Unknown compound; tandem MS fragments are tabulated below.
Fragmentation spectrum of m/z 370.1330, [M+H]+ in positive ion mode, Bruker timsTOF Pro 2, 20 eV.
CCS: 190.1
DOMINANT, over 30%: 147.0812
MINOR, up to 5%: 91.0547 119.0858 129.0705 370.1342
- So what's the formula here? C20H20ClN3O2
- Structure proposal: C=CCOc1ccc(CN(C)Cc2cc(=O)n3cc(Cl)ccc3n2)cc1
